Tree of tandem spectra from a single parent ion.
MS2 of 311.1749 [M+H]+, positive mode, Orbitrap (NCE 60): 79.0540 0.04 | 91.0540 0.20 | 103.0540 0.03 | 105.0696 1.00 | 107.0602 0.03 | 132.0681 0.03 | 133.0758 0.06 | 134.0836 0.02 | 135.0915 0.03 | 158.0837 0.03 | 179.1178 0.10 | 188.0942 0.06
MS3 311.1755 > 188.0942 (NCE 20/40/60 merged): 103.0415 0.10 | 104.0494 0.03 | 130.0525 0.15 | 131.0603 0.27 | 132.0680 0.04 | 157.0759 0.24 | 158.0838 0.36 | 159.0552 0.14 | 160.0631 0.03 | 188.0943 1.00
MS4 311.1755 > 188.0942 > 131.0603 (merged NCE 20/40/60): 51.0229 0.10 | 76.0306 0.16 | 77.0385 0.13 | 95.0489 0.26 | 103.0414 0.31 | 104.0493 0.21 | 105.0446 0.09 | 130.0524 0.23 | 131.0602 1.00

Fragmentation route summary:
C19H23N2O2+ -(C8H11O)-> C11H12N2O+ -(C3H5O)-> C8H7N2+
Formula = C19H22N2O2
Smiles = c1(N2CCOCC2)ccccc1NC(=O)CCc1ccccc1
